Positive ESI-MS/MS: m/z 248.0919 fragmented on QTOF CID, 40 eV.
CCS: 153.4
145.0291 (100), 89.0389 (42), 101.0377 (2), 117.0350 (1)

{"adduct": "[M+H]+", "candidate_formulas": "C5H15ClFN5O3 (-0.5 ppm), C13H13NO4 (+0.7 ppm), C7H15F2NO6 (-8.6 ppm), C11H10FN5O (-9.4 ppm); 13 CHNOPSFCl formulas within 10 ppm", "formula": "C13H13NO4", "fragments": "145.0291 C9H5O2+; 89.0389 C7H5+", "groups": "carboxylic acid; amide; benzene ring; furan", "smiles": "O=C(O)CCCNC(=O)c1cc2ccccc2o1"}
